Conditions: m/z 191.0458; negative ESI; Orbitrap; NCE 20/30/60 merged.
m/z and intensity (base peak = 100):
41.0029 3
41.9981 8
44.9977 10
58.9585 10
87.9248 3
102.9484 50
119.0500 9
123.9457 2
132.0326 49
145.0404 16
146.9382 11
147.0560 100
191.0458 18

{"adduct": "[M-H]-", "formula": "C9H8N2O3", "smiles": "[nH]1c2ccccc2c(=O)n1CC(=O)O"}
